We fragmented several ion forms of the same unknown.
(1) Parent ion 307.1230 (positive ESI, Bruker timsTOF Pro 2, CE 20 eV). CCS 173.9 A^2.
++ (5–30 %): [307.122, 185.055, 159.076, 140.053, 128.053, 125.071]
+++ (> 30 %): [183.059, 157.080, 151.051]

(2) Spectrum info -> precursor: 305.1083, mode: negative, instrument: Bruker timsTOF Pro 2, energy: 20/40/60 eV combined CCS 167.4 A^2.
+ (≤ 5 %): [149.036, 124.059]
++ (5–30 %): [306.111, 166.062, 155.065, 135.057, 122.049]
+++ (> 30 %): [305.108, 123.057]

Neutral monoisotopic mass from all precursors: 306.1157 from 307.1230 as [M+H]+, 306.1156 from 305.1083 as [M-H]-.
Q: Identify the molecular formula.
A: C14H18N4O2S
Q: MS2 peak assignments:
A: from the [M-H]- precursor, 166.062 C7H8N3O2-, 155.065 C7H11N2S-, 135.057 C7H7N2O-, 123.057 C6H7N2O-, 122.049 C6H6N2O-
Q: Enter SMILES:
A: Cc1cnc(C(C)CNC(=O)Nc2c[nH]c(=O)c(C)c2)s1
Q: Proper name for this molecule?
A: 3-[2-(5-methyl-1,3-thiazol-2-yl)propyl]-1-(5-methyl-6-oxo-1,6-dihydropyridin-3-yl)urea
